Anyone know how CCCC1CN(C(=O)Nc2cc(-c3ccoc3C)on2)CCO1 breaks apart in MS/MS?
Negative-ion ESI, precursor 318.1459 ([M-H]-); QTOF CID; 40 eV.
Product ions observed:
162.042 100 C8H6N2O2-
196.113 18
71.050 14 C4H7O-
196.110 13 C9H14N3O2-
130.041 8
175.077 4
163.052 4 C8H7N2O2-
Collision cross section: 187.1
